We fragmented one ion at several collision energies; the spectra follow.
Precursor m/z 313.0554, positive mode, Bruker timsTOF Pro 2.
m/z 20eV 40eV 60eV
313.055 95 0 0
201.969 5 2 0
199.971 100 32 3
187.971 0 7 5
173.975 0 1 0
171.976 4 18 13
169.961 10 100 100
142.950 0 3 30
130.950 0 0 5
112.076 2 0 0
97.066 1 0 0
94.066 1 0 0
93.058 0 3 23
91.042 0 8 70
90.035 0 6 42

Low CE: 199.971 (C7H7BrNO+) most intense. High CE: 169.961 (C6H5BrN+) most intense.
Question: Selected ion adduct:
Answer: [M+H]+
Question: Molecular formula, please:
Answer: C13H17BrN2O2
Question: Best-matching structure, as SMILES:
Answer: COc1ncc(Br)cc1CN1CC2C(CO)C2C1
